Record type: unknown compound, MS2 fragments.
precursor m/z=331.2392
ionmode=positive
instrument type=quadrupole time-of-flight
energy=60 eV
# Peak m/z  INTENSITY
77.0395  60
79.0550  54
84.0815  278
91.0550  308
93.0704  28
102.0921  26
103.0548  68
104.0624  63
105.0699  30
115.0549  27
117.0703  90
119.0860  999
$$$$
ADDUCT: [M+H]+
PRECURSOR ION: C20H31N2O2+
FRAGMENTS: 119.0860 C9H11+, 117.0703 C9H9+, 104.0624 C8H8+, 103.0548 C8H7+, 91.0550 C7H7+, 84.0815 C5H10N+, 79.0550 C6H7+, 77.0395 C6H5+
DIAGNOSTIC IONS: 84.0815 = tetrahydropyridinium (piperidine type), 77.0395 = phenyl
FORMULA: C20H30N2O2
RDBE: 7
SMILES: Cc1ccc(C2(CNC(=O)N3CCC(O)CC3)CCCC2)c(C)c1
NAME: N-{[1-(2,4-dimethylphenyl)cyclopentyl]methyl}-4-hydroxypiperidine-1-carboxamide
